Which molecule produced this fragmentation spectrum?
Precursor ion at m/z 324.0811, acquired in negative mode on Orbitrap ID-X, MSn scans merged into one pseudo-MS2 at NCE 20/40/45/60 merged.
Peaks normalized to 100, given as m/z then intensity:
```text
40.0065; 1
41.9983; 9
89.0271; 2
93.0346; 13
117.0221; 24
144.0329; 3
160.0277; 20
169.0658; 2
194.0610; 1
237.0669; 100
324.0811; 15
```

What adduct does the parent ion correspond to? [M-H]-
Q: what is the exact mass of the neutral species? 325.0885
Composition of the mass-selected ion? C17H14N3O2S-
Fragment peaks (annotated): 117.0221 C7H3NO-; 93.0346 C6H5O-; 41.9983 CNO-
Calculated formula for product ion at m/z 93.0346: C6H5O-
Which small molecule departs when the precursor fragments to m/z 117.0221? C10H11N2OS
Substructure-indicative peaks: 41.9983 = cyanate
So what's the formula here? C17H15N3O2S
Rings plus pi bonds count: 12
Which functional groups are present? amide, benzene ring
Structure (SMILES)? n1nc(NC(=O)c2ccc(Oc3ccccc3)cc2)sc1CC
Name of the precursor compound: N-(5-ethyl-1,3,4-thiadiazol-2-yl)-4-phenoxybenzamide
